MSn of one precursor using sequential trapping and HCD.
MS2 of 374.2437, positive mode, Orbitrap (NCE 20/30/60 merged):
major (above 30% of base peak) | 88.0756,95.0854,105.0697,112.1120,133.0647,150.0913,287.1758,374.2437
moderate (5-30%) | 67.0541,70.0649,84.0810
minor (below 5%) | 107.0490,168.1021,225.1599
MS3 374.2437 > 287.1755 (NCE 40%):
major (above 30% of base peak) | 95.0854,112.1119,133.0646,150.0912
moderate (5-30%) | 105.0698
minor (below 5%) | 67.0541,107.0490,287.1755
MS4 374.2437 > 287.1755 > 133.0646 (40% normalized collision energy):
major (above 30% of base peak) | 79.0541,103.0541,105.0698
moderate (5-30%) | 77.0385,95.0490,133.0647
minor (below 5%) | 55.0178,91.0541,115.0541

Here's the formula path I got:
C21H32N3O3+ -(C4H9NO)-> C17H23N2O2+ -(C8H14N2O)-> C9H9O+
- Ion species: [M+H]+
- Formula: C21H31N3O3
- Assigned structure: O=C(NCC1(N2CCOCC2)CCCCC1)NC1COc2ccccc2C1
